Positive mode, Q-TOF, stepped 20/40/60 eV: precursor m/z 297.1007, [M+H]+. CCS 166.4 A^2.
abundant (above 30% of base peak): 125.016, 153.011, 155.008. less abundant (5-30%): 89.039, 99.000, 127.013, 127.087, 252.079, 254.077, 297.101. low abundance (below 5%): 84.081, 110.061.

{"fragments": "252.079 C13H15ClNO2+; 153.011 C8H6ClO+; 127.087 C6H11N2O+; 125.016 C7H6Cl+; 89.039 C7H5+; 84.081 C5H10N+", "diagnostic_ions": "125.016 = chlorobenzyl; 84.081 = tetrahydropyridinium (piperidine type)", "formula": "C14H17ClN2O3", "groups": "amide, alcohol, benzene ring, piperidine, aryl chloride", "smiles": "Cc1ccc(C(=O)N2CCCC(O)(C(N)=O)C2)cc1Cl"}
